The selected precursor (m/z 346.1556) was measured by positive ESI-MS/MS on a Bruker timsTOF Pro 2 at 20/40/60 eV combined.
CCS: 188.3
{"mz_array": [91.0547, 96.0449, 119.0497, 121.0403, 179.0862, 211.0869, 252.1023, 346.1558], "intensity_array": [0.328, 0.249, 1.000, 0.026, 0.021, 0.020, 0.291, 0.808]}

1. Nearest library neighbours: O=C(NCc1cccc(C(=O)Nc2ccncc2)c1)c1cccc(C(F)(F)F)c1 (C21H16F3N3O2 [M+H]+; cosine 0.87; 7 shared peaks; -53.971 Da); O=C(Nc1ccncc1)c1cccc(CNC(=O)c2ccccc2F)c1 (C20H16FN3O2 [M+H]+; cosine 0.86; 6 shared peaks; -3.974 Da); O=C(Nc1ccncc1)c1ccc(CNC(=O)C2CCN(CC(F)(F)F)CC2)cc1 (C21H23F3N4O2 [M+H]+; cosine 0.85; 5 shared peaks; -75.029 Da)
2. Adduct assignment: [M+H]+
3. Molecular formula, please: C21H19N3O2
4. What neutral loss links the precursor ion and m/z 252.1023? C5H6N2
5. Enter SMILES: Cc1ccccc1C(=O)NCc1cccc(C(=O)Nc2ccncc2)c1
6. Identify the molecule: 2-methyl-N-({3-[(pyridin-4-yl)carbamoyl]phenyl}methyl)benzamide
